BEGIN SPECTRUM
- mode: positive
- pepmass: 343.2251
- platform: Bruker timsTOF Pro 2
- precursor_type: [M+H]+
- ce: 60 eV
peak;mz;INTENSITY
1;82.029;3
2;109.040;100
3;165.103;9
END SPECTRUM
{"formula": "C18H26N6O", "smiles": "n1ccc(C2CCCN(C(=O)c3cnn(CCCC)c3C)C2)nc1N"}
